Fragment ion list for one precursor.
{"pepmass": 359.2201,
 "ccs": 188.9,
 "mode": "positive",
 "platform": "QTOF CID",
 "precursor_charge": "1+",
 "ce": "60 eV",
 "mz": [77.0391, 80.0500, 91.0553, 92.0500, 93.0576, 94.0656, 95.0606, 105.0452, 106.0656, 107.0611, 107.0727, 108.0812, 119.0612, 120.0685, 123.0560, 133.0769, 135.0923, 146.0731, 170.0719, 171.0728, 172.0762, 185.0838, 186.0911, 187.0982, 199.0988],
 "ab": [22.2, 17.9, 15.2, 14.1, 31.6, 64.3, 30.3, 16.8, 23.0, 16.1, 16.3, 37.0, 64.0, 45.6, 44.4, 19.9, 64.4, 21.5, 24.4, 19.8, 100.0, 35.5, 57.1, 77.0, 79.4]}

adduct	[M+H]+
formula	C18H26N6O2
groups	amide; alcohol; tertiary amine; pyrrolidine; pyrazole
smiles	Cn1cc(CN2CCC(O)C2)c(C(=O)NCc2c(C3CC3)cnn2C)n1
